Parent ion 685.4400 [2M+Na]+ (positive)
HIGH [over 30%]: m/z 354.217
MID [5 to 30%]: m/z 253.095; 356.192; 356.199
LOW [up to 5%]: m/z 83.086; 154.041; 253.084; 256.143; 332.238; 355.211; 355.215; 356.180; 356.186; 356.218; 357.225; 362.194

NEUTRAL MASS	331.2260
FORMULA	C19H29N3O2
FRAGMENTS	253.095 C13H14N2NaO2+; 83.086 C6H11+
GROUPS	amide; alcohol; pyrrolidine; pyrimidine
SMILES	CCC(C)c1nc(C)c(CC(=O)N2CCC3CCC(O)C32)c(C)n1
INSTRUMENT	Bruker timsTOF Pro 2
COLLISION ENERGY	60 eV
CCS	262.7
